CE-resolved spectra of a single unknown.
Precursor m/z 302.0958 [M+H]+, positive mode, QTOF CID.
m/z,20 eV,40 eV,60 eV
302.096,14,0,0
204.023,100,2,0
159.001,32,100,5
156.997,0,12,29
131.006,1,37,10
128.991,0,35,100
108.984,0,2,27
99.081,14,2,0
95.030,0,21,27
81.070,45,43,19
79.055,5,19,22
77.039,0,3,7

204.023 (C8H8ClFNO2+) is most intense at low collision energy but is overtaken by 128.991 (C6H3ClF+) at high collision energy.
1. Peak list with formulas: 204.023 C8H8ClFNO2+; 159.001 C7H5ClFO+; 131.006 C6H5ClF+; 128.991 C6H3ClF+; 108.984 C6H2Cl+; 99.081 C6H11O+; 95.030 C6H4F+; 81.070 C6H9+
2. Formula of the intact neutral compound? C14H17ClFNO3
3. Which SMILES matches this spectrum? CC(CO)(NC(=O)COc1ccc(Cl)c(F)c1)C1CC1
